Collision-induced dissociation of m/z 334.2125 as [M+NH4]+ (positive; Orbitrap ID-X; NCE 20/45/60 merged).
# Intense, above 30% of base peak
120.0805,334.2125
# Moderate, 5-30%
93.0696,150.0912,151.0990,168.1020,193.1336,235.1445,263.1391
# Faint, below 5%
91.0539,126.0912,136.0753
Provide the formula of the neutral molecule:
C18H24N2O3
Structure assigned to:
1-cyclopropyl-3-(6,7-dimethoxy-1,2,3,4-tetrahydroisoquinolin-2-yl)pyrrolidin-2-one
Annotated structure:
COc1cc2c(cc1OC)CN(C1CCN(C3CC3)C1=O)CC2
